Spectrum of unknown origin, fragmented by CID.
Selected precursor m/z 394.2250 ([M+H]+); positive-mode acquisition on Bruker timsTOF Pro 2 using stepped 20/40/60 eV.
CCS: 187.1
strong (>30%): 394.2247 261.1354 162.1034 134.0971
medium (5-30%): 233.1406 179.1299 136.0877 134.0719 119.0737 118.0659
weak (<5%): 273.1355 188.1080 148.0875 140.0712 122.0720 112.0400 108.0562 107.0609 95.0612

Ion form [M+H]+; neutral M computed as 394.2250 - 1.0073 = 393.2177.
Mass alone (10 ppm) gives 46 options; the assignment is C22H27N5O2, error +3.2 ppm, RDBE 12.
Formulas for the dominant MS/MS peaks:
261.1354 C13H17N4O2+, loss of C9H11N
233.1406 C12H17N4O+, loss of C10H11NO
179.1299 C9H15N4+, loss of C13H13NO2
162.1034 C9H12N3+, loss of C13H16N2O2
136.0877 C7H10N3+, loss of C15H18N2O2
134.0971 C9H12N+, loss of C13H16N4O2
134.0719 C7H8N3+, loss of C15H20N2O2
119.0737 C8H9N+, loss of C14H19N4O2
118.0659 C8H8N+, loss of C14H20N4O2
Each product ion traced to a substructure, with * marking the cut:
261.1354 *C(=O)CC(*)C(=O)N1CCCN(c2cccnn2)CC1
179.1299 *N1CCCN(c2cccnn2)CC1
162.1034 *CCCN(CC*)c1cccnn1
134.0971 *CN(*)c1ccccc1CC
What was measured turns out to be CCc1ccccc1N1CC(C(=O)N2CCCN(c3cccnn3)CC2)CC1=O, i.e. C22H27N5O2.
